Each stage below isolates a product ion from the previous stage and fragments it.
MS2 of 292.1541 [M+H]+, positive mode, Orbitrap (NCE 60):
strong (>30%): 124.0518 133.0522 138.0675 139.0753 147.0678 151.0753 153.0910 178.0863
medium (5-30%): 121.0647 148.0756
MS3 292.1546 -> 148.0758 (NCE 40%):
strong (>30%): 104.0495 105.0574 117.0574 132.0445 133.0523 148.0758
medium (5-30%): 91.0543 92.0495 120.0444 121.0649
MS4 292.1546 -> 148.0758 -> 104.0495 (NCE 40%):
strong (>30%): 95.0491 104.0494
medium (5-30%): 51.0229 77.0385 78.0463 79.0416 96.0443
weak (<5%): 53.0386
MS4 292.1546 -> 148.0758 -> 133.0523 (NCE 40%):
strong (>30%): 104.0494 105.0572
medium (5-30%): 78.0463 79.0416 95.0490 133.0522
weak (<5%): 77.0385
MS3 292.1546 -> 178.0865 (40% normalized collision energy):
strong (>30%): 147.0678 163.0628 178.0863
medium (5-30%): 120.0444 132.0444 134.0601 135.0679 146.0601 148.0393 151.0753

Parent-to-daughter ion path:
C16H22NO4+ -(C7H12O3)-> C9H10NO+ -(C2H4O)-> C7H6N+
C16H22NO4+ -(C7H12O3)-> C9H10NO+ -(CH3)-> C8H7NO+
C16H22NO4+ -(C6H10O2)-> C10H12NO2+
formula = C16H21NO4
smiles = COc1cc(OC)cc(C(C(=O)O)N2CC=C(C)CC2)c1
